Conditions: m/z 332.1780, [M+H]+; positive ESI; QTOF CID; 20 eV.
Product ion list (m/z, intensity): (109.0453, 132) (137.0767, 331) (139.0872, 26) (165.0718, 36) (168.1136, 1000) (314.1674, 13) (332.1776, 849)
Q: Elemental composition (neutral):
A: C18H22FN3O2
Q: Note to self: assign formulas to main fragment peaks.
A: 168.1136 C8H14N3O+; 165.0718 C10H10FO+; 137.0767 C9H10F+; 109.0453 C7H6F+
Q: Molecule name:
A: 3-(3-fluorophenyl)-2-methyl-1-[3-(3-methyl-1,2,4-oxadiazol-5-yl)piperidin-1-yl]propan-1-one
Q: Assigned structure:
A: c1ccc(F)cc1CC(C)C(=O)N1CCCC(c2nc(C)no2)C1
